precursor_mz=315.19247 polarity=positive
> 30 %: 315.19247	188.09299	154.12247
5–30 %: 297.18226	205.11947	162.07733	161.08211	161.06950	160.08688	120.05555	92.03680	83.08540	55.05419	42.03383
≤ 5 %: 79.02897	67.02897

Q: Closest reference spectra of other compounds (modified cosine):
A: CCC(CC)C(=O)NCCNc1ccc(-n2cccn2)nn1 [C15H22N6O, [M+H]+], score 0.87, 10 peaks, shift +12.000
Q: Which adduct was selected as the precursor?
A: [M+H]+
Q: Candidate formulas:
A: C12H27FN2O6 (-0.4 ppm), C16H30N2S2 (+0.5 ppm), C16H22N6O (-1.0 ppm); 10 CHNOPSFCl formulas within 5 ppm
Q: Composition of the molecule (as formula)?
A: C16H22N6O
Q: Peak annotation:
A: 297.18226 C16H21N6+, 205.11947 C9H13N6+, 188.09299 C9H10N5+, 161.08211 C8H9N4+, 154.12247 C9H16NO+, 120.05555 C6H6N3+, 83.08540 C6H11+, 55.05419 C4H7+
Q: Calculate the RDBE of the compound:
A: 9
Q: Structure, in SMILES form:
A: O=C(NCCNc1ccc(-n2cccn2)nn1)C1CCCCC1
Q: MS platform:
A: Orbitrap ID-X, MSn scans merged into one pseudo-MS2
Q: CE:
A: merged NCE 20/30/40/60
